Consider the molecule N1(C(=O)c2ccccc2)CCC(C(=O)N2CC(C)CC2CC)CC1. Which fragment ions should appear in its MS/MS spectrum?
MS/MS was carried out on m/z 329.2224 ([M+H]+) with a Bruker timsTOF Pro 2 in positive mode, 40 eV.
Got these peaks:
<peaks>
77.039 | 0.23
105.034 | 1.00
114.128 | 0.12
126.092 | 0.26
188.107 | 0.06
</peaks>
